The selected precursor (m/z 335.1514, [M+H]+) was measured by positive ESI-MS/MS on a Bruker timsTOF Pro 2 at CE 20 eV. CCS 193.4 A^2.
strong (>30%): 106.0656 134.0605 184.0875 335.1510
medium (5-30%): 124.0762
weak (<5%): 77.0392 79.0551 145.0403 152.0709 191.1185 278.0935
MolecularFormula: C19H18N4O2
Write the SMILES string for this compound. Cc1ccc(-c2nc(-c3ccc(C(=O)NC4CC4)cc3)no2)nc1C
